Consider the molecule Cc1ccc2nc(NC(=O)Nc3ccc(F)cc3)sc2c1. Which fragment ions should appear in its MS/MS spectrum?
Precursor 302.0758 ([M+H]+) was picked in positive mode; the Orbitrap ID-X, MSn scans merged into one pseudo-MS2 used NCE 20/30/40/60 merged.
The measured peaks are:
44.979	11
62.018	4
77.038	4
79.054	12
94.065	7
96.003	14
106.065	5
123.014	8
123.026	11
138.037	10
150.024	21
164.016	5
165.048	100
191.027	12
302.076	7
